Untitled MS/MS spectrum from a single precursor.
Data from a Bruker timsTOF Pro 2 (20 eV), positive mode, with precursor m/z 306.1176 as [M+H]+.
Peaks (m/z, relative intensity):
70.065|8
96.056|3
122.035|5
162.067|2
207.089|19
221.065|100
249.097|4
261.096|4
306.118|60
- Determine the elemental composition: C11H14F3N5O2
- Groups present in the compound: amide; urea; pyrazole; trifluoromethyl
- Write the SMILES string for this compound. O=C(Cn1cc(NC(=O)NCC(F)(F)F)cn1)NC1CC1
